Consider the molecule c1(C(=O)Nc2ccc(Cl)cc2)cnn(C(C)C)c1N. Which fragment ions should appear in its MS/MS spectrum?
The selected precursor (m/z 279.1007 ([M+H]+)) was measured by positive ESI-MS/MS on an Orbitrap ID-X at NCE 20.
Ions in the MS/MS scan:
110.0348 100; 152.0817 15; 237.0538 32; 279.1008 48
